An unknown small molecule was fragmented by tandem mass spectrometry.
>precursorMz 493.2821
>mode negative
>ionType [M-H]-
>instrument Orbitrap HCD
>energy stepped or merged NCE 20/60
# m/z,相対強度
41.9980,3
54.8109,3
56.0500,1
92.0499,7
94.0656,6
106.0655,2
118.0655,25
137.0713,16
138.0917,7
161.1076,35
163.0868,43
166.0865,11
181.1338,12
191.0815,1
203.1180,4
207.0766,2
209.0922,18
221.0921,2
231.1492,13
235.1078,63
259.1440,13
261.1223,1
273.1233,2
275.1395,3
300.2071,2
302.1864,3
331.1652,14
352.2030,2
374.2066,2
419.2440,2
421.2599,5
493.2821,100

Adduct [M-H]- -> M = 493.2821 + 1.0073 = 494.2894 Da
Within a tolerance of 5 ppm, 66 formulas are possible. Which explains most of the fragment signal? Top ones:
C19H40FN8O4P -0.1 ppm, 94%
C28H38N4O4 +0.1 ppm, 99%
C23H39ClN8O2 +1.9 ppm, 95%
C25H39FN4O5 -2.2 ppm, 99%
C22H39N8O3P +2.2 ppm, 95%
Coverage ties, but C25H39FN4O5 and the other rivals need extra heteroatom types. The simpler C28H38N4O4 is right (+0.1 ppm; RDBE 12).
Breaking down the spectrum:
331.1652 C18H23N2O4-, loss of C10H14N2
235.1078 C12H15N2O3-, loss of C16H22N2O
209.0922 C10H13N2O3-, loss of C18H24N2O
163.0868 C9H11N2O-, loss of C19H26N2O3
161.1076 C10H13N2-, loss of C18H24N2O4
137.0713 C7H9N2O-, loss of C21H28N2O3
118.0655 C8H8N-, loss of C20H29N3O4
Substructures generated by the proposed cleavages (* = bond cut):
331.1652 *C(=O)C(C)C1CCN(C(=O)c2[nH]c(C)c(C(=O)OCC)c2C)CC1
209.0922 *N(*)C(=O)c1[nH]c(C)c(C(=O)OCC)c1C
161.1076 *N1CCN(c2ccccc2)CC1
137.0713 *C(C)C(=O)N1CCN(*)CC1
Solution: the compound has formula C28H38N4O4 and SMILES CCOC(=O)c1c(C)[nH]c(C(=O)N2CCC(C(C)C(=O)N3CCN(c4ccccc4)CC3)CC2)c1C.
